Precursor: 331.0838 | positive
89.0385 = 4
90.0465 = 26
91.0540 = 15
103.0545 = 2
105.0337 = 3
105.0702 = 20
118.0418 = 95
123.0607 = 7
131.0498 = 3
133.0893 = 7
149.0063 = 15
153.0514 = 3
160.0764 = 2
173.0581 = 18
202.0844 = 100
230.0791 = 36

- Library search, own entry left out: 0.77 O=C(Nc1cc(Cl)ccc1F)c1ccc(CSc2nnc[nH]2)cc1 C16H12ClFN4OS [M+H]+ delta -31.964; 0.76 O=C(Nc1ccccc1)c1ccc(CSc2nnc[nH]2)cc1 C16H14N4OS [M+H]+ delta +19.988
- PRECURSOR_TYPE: [M+H]+
- Candidate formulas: C13H13F3N4OS (+0.9 ppm), C11H15F4N2O3P (+2.7 ppm), C14H15FO8 (+4.3 ppm); 83 CHNOPSFCl formulas within 10 ppm
- What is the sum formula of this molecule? C13H13F3N4OS
- What's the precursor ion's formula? C13H14F3N4OS+
- Substructure-indicative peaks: 105.0337 = benzoyl, 91.0540 = benzyl/tropylium
- Can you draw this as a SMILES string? CN(CC(F)(F)F)C(=O)c1ccc(CSc2nnc[nH]2)cc1
- Instrument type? Bruker timsTOF Pro 2
- Collision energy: 40 eV
- Collision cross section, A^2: 169.1
